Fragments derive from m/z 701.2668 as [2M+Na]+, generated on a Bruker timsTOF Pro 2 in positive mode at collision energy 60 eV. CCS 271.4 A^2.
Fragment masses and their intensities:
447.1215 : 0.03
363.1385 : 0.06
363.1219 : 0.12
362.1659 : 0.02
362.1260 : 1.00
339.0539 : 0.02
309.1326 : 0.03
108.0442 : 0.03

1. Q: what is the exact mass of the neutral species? 339.1383
2. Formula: C19H18FN3O2
3. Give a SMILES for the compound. Cc1ccc2oc(C(=O)Nc3c(F)cccc3N3CCCC3)cc2n1
4. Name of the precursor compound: N-[2-fluoro-6-(pyrrolidin-1-yl)phenyl]-5-methylfuro[3,2-b]pyridine-2-carboxamide
